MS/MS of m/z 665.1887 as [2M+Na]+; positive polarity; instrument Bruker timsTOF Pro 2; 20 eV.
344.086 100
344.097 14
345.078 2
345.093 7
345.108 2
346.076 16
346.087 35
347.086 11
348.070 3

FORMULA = C14H16ClN5O2
